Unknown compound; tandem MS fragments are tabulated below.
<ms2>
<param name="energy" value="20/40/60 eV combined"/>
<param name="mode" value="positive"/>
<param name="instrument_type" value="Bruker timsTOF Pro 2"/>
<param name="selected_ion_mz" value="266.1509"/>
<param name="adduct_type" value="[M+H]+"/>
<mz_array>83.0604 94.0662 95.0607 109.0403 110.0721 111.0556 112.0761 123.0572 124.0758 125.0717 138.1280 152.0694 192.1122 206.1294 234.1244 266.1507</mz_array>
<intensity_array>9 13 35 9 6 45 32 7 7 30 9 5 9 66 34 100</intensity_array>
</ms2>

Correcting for [M+H]+, the parent compound comes out at 266.1509 - 1.0073 = 265.1436 Da.
We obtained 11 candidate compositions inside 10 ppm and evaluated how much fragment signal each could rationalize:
C13H19N3O3 +3.7 ppm, 98%
C11H16FN7 -5.7 ppm, 75%
C7H20N7O2P +7.6 ppm, 94%
C8H17F2N7O -10.0 ppm, 78%
C13H19N3O3 is favoured by the fragmentation data (+3.7 ppm; RDBE 6).
Fragment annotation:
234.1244 C12H16N3O2+, loss of methanol (CH4O)
206.1294 C11H16N3O+, loss of C2H4O2
192.1122 C10H14N3O+, loss of C3H6O2
125.0717 C6H9N2O+, loss of C7H11NO2
112.0761 C6H10NO+, loss of C7H10N2O2
111.0556 C5H7N2O+, loss of C8H13NO2
109.0403 C5H5N2O+, loss of C8H15NO2
95.0607 C5H7N2+, loss of C8H13NO3
94.0662 C6H8N+, loss of C7H12N2O3
Identified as COC(C(=O)N1CCC2CC2(O)C1)c1cnn(C)c1 (molecular formula C13H19N3O3).
